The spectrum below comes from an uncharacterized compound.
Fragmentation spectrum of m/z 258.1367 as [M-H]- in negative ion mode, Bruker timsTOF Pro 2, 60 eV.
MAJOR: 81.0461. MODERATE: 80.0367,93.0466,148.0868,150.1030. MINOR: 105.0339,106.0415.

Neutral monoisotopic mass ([M-H]-): 258.1367 + 1.0073 = 259.1440 Da
10 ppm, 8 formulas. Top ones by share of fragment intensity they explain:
C10H18FN5O2 -1.8 ppm, 100%
C13H17N5O +2.6 ppm, 100%
C11H22N3O2P -3.8 ppm, 100%
C12H22ClN3O -4.5 ppm, 92%
Tie-break: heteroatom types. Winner C13H17N5O (+2.6 ppm, RDBE 8); runner-up C10H18FN5O2 needs more element kinds.
How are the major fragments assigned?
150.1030 C8H12N3-, loss of C5H4N2O
148.0868 C8H10N3-, loss of C5H6N2O
93.0466 C5H5N2-, loss of C8H11N3O
81.0461 C4H5N2-, loss of C9H11N3O
80.0367 C4H4N2-, loss of C9H12N3O
Structural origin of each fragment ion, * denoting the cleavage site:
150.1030 *N1CCCC(c2ccn[nH]2)C1
148.0868 *N1CCCC(c2ccn[nH]2)C1
81.0461 *c1cn[nH]c1C
80.0367 *c1cn[nH]c1C
Everything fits 1-(5-methyl-1H-pyrazole-4-carbonyl)-3-(1H-pyrazol-5-yl)piperidine, C13H17N5O, SMILES c1cc(C2CCCN(C(=O)c3cn[nH]c3C)C2)[nH]n1.
